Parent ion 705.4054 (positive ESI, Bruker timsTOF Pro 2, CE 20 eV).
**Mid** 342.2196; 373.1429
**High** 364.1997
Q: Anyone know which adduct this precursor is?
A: [2M+Na]+
Q: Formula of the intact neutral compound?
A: C20H27N3O2
Q: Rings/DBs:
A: 9
